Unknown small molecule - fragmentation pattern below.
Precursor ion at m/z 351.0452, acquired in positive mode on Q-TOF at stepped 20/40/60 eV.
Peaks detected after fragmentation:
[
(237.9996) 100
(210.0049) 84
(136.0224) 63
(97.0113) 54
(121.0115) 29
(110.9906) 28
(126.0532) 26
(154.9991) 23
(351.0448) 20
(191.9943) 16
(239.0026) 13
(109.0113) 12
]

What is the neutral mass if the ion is [M+H]+? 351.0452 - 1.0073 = 350.0379 Da.
138 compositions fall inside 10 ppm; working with C13H13F3N2O2S2 (+2.5 ppm; RDBE 7).
Top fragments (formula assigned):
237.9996 C10H8NO2S2+, loss of C3H6F3N
126.0532 C4H7F3N+, loss of C9H7NO2S2
For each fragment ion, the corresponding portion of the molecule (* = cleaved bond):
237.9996 *C(=O)CSCc1cc(-c2cccs2)on1
Confirmed: CN(CC(F)(F)F)C(=O)CSCc1cc(-c2cccs2)on1 (C13H13F3N2O2S2).
